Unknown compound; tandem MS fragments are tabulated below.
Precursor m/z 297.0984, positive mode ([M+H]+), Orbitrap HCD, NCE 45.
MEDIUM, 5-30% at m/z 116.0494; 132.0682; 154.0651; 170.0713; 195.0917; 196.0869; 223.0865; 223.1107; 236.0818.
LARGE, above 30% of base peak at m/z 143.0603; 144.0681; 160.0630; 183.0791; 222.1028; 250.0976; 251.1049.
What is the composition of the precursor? C15H13N4O3+
Identify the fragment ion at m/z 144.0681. C9H8N2+
Which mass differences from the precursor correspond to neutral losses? NO2 (a nitro radical) to 251.1049
Provide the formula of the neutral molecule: C15H12N4O3
Structure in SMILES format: Cc1cc([N+](=O)[O-])cnc1Oc1ccc(-n2cccn2)cc1
